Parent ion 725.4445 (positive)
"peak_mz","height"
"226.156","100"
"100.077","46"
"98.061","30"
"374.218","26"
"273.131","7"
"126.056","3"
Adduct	[2M+Na]+
Neutral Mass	351.2270
Formula	C17H29N5O3
Smiles	C(C(=O)N1CCN(Cc2noc(C(C)(C)C)n2)CC1)N1CCOCC1
Instrument	Bruker timsTOF Pro 2
Collision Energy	60 eV
Ccs	281.2
